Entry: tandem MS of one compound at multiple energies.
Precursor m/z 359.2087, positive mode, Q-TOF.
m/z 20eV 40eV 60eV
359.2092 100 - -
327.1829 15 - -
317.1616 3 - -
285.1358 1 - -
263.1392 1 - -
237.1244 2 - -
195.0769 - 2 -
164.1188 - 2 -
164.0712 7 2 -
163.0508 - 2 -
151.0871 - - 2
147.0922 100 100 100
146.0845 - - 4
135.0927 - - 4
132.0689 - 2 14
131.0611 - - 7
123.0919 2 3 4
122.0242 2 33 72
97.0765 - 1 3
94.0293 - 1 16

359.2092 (C19H27N4O3+) rules the low-energy spectrum, and 147.0922 (C9H11N2+) rules the high-energy one.
Question: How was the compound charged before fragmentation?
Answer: [M+H]+
Question: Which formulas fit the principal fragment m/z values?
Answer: 327.1829 C18H23N4O2+; 147.0922 C9H11N2+; 132.0689 C8H8N2+; 122.0242 C6H4NO2+; 94.0293 C5H4NO+
Question: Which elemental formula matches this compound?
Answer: C19H26N4O3
Question: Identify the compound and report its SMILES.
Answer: COC1CC(c2nc(C)c(C)[nH]2)N(C(=O)c2ccc(OC(C)C)nc2)C1
